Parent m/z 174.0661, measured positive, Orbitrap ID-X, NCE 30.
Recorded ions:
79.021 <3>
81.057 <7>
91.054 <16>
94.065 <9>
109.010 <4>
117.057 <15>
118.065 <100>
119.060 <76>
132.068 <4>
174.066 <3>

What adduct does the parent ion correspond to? [M+H-H2O]+. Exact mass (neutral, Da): 191.0695. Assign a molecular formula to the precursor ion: C9H8N3O+. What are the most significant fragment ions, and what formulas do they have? 81.057 C5H7N+. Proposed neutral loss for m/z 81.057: C4HN2O. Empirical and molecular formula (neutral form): C9H9N3O2. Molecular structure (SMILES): Cn1ccc(-c2cc(C(=O)O)[nH]n2)c1.
